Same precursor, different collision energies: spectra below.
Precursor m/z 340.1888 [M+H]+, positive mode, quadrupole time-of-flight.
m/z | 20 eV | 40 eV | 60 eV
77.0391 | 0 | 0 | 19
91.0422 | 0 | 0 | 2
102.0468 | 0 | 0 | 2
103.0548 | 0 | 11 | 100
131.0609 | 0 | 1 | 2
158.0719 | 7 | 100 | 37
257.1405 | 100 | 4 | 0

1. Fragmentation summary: 257.1405 C14H17N4O+, 158.0719 C9H8N3+, 77.0391 C6H5+
2. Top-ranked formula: C17H21N7O
3. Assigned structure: c1(C2CC(OC)CN2Cc2cnn(-c3ccccc3)n2)nncn1C
